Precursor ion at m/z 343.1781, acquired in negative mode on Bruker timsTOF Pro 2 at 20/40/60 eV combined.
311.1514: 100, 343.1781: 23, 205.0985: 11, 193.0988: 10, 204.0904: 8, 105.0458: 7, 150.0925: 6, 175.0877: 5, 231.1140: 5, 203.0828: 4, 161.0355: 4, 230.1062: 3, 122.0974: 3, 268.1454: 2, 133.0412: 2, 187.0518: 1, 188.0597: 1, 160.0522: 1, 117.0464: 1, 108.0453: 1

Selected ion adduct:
[M-H]-
Neutral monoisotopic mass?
344.1848
State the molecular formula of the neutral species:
C18H24N4O3
Assign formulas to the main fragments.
311.1514 C17H19N4O2-; 205.0985 C11H13N2O2-; 193.0988 C10H13N2O2-
What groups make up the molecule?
amide, methoxy, pyridine, pyrrolidine, imidazole
Which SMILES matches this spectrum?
COC1CC(c2ncc[nH]2)N(C(=O)c2cc(O)nc(CC(C)C)c2)C1
